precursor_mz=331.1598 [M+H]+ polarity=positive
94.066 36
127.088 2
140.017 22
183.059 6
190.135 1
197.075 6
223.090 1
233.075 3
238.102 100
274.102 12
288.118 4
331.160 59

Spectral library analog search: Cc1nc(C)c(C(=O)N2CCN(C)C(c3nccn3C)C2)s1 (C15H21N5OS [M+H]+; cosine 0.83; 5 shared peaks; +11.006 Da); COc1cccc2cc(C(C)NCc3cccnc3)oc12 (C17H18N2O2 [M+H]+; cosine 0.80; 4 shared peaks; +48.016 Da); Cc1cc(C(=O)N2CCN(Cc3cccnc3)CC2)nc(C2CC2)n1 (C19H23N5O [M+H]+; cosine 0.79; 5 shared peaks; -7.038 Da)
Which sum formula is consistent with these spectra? C17H22N4OS
Label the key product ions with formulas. 274.102 C14H16N3OS+; 238.102 C11H16N3OS+; 183.059 C8H11N2OS+; 140.017 C6H6NOS+; 94.066 C6H8N+
Report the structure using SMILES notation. Cc1nc(C(=O)N2CCN(Cc3cccnc3)CC2C)c(C)s1
Which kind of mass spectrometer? Bruker timsTOF Pro 2
Collision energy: 20 eV
Collision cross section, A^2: 175.0
